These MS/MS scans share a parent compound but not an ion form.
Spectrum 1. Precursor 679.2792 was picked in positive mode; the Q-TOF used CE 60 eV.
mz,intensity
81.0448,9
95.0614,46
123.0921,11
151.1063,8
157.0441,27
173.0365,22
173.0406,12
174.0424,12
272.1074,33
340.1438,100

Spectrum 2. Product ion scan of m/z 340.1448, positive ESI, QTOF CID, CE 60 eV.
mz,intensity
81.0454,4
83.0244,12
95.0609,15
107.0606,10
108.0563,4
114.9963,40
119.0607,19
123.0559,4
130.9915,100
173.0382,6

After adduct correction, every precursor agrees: 339.1360 from 679.2792 as [2M+H]+; 339.1375 from 340.1448 as [M+H]+.
1. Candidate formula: C14H21N5O3S
2. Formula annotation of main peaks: from the [M+H]+ precursor, 130.9915 C3H3N2O2S+, 119.0607 C7H7N2+, 114.9963 C3H3N2OS+, 107.0606 C6H7N2+, 95.0609 C5H7N2+
3. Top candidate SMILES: COC1CC(c2ncc[nH]2)N(S(=O)(=O)c2cnn(C(C)C)c2)C1
